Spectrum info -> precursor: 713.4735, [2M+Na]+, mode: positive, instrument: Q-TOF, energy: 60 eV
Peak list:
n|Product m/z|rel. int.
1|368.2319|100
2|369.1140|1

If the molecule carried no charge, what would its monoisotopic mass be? 345.2416. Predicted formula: C20H31N3O2.
